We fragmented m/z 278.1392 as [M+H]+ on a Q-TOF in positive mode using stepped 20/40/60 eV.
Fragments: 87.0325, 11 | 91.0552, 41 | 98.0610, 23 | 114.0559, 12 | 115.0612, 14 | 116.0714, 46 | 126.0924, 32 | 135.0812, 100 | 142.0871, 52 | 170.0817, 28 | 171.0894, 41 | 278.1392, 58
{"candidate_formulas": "C15H19NO4 (+1.9 ppm), C12H20FNO5 (-2.3 ppm), C8H16F5N5 (-2.4 ppm), C9H20N5O3P (+5.6 ppm), C15H20ClN3 (-9.6 ppm); 15 CHNOPSFCl formulas within 10 ppm", "formula": "C15H19NO4", "groups": "carboxylic acid, amide, benzene ring, pyrrolidine", "smiles": "Cc1cccc(OC(C)C(=O)N2CCC(C(=O)O)C2)c1"}
